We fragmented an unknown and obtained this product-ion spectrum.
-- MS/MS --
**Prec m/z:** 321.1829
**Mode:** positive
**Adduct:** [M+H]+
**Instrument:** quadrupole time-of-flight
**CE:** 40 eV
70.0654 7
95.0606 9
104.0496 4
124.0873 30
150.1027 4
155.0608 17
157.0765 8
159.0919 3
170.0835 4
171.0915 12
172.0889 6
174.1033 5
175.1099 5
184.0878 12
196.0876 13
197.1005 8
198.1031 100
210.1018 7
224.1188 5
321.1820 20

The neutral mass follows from [M+H]+ as 321.1829 - 1.0073 = 320.1756 Da.
Candidate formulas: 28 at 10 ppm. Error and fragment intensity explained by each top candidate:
C15H21FN6O -1.4 ppm, 87%
C18H20N6 +2.1 ppm, 97%
C10H24N8O2S +4.2 ppm, 78%
C15H24N6S -8.4 ppm, 87%
C11H25N6O3P +9.5 ppm, 73%
Top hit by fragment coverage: C18H20N6 [+2.1 ppm, RDBE 12]
Product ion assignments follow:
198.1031 C12H12N3+, loss of C6H9N3
196.0876 C12H10N3+, loss of C6H11N3
184.0878 C11H10N3+, loss of C7H11N3
155.0608 C10H7N2+, loss of C8H14N4
124.0873 C6H10N3+, loss of C12H11N3
Name: 2-phenyl-4-[3-(propan-2-yl)-5H,6H,7H,8H-[1,2,4]triazolo[4,3-a]pyrazin-7-yl]pyrimidine; Formula: C18H20N6; SMILES: CC(C)c1nnc2n1CCN(c1ccnc(-c3ccccc3)n1)C2
